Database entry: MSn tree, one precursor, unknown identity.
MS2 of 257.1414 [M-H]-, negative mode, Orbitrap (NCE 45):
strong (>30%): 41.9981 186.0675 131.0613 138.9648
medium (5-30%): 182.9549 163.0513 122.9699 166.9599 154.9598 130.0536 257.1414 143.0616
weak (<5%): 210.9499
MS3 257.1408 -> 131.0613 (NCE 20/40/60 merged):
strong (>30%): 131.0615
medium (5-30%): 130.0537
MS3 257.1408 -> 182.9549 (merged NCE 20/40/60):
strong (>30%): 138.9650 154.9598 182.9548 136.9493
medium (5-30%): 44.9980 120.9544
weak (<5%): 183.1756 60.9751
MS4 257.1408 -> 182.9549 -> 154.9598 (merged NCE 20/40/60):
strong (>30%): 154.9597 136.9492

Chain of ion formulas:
C14H17N4O- -(C6H10N2O)-> C8H7N2-
Formula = C14H18N4O
Smiles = c1cc2cn[nH]c2cc1CCNC(=O)N1CCCC1
